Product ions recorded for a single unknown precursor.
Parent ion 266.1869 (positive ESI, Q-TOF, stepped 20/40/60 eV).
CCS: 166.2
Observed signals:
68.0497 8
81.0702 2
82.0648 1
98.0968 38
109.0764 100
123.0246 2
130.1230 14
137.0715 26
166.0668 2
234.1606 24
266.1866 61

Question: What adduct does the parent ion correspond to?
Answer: [M+H]+
Question: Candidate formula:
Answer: C14H23N3O2
Question: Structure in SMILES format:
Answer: COC1CCCN(C(=O)Cc2c(C)n[nH]c2C)CC1
